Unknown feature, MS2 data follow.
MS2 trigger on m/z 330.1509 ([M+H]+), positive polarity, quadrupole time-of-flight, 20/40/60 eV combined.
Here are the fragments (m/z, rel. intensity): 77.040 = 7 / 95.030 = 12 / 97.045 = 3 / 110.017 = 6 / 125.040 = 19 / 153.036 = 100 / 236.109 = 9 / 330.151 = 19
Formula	C19H20FNO3
Smiles	COc1cc(C(=O)N2CCC(Oc3ccccc3)CC2)ccc1F
